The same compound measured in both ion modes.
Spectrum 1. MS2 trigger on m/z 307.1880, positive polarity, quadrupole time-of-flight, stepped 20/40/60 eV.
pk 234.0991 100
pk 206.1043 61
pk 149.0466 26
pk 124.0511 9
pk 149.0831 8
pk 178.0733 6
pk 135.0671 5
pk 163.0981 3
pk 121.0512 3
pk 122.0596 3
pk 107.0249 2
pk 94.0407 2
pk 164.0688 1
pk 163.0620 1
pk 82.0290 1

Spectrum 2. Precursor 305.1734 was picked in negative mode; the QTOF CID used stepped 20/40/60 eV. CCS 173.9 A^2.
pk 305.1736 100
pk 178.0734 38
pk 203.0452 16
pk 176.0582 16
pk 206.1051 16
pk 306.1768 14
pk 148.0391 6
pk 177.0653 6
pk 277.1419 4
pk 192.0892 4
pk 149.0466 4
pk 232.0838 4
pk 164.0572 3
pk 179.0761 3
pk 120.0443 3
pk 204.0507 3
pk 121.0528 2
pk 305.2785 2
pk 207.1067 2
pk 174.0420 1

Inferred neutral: 306.1807 from 307.1880 as [M+H]+; 306.1807 from 305.1734 as [M-H]-
Formula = C14H22N6O2
Fragments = from the [M-H]- precursor, 277.1419 C12H17N6O2-; 206.1051 C9H12N5O-; 203.0452 C8H5N5O2-; 178.0734 C7H8N5O-; 176.0582 C7H6N5O-
Smiles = CCN(CC(=O)NC(C)(C)C)c1nc2c(cnn2C)c(=O)[nH]1
Name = N-tert-butyl-2-[ethyl({1-methyl-4-oxo-1H,4H,5H-pyrazolo[3,4-d]pyrimidin-6-yl})amino]acetamide
